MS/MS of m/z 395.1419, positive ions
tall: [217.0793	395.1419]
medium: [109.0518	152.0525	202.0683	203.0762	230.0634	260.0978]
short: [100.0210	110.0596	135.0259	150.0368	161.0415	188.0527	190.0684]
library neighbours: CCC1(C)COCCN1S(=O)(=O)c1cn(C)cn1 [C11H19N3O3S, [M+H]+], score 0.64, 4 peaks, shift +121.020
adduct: [M+H]+
candidate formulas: C22H22N2O3S (-1.2 ppm), C13H22N4O10 (+2.6 ppm), C15H22N8OS2 (-3.0 ppm), C22H25ClF2S (+3.2 ppm), C11H19FN8O7 (-3.7 ppm); 74 CHNOPSFCl formulas within 5 ppm
formula: C22H22N2O3S
groups: amide; ketone; benzene ring; thiazole
smiles: CC(=O)c1ccc(OCC(=O)NCc2sc(-c3ccccc3C)nc2C)cc1
instrument: Orbitrap ID-X
collision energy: NCE 20/45/60 merged
